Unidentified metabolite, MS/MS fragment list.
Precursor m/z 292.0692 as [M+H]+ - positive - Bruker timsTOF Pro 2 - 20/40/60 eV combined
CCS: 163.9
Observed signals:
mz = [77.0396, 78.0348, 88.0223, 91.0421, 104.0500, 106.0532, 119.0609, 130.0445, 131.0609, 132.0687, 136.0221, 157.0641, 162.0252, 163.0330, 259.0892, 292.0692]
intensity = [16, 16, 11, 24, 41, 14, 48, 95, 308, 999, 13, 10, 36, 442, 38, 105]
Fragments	163.0330 C8H7N2S+; 132.0687 C8H8N2+; 131.0609 C8H7N2+
Formula	C12H13N5S2
Rdbe	9
Groups	aniline nitrogen; thioether; pyridine; imidazole
Smiles	c1ccc(CSc2nnc(N(C)C)s2)n2ccnc12
